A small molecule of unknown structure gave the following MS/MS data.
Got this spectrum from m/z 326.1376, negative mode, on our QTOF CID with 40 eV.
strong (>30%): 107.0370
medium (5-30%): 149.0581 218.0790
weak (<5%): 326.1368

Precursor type [M-H]-; M(neutral) = 326.1376 + 1.0073 = 327.1449 Da.
formula_candidates=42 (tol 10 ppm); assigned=C15H17N7O2; error=+1.5 ppm; rdbe=11
Breaking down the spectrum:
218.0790 C8H8N7O-, loss of C7H8O
149.0581 C5H5N6-, loss of C10H11NO2
107.0370 C4H3N4-, loss of C11H13N3O2
We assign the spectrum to N-(1-hydroxy-3-phenylpropan-2-yl)-5-methyl-1-(4H-1,2,4-triazol-3-yl)-1H-1,2,4-triazole-3-carboxamide, formula C15H17N7O2, SMILES Cc1nc(C(=O)NC(CO)Cc2ccccc2)nn1-c1nnc[nH]1.
